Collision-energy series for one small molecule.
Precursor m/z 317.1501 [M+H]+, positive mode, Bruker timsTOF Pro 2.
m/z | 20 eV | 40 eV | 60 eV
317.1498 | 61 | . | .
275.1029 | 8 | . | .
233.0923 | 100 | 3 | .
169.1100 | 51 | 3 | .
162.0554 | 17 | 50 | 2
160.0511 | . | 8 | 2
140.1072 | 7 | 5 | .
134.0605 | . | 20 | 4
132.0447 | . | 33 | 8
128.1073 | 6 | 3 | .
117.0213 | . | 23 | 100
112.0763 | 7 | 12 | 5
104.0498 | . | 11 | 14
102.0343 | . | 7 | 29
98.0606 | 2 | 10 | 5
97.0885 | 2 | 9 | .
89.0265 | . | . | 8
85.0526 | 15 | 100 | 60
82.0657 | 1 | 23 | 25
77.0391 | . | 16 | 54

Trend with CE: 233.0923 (C12H13N2O3+) dominant early, 117.0213 (C7H3NO+) dominant late.
Question: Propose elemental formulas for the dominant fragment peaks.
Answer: 233.0923 C12H13N2O3+; 169.1100 C9H15NO2+; 162.0554 C9H8NO2+; 134.0605 C8H8NO+; 132.0447 C8H6NO+; 117.0213 C7H3NO+; 112.0763 C6H10NO+; 104.0498 C7H6N+
Question: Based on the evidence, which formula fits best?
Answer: C17H20N2O4
Question: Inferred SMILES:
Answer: c1(C#N)ccc(OCC(=O)N2CCOCC2C2CC2)cc1OC
